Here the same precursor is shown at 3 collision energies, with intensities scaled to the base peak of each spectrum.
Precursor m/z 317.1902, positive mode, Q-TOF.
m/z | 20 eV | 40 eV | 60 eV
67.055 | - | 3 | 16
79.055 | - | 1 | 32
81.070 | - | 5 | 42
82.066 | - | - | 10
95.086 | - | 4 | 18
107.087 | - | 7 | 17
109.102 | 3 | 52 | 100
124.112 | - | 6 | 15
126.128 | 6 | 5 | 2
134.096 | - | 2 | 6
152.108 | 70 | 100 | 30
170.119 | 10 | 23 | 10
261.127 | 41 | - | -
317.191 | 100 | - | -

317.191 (C15H29N2O3S+) is most intense at low collision energy but is overtaken by 109.102 (C8H13+) at high collision energy.
adduct: [M+H]+
fragments: 261.127 C11H21N2O3S+; 152.108 C9H14NO+; 124.112 C8H14N+; 109.102 C8H13+; 107.087 C8H11+; 95.086 C7H11+; 81.070 C6H9+; 79.055 C6H7+
formula: C15H28N2O3S
smiles: CC(C)(C)S(=O)(=O)CCNC(=O)N1CCC2CCCCC21
name: N-[2-(2-methylpropane-2-sulfonyl)ethyl]-octahydro-1H-indole-1-carboxamide
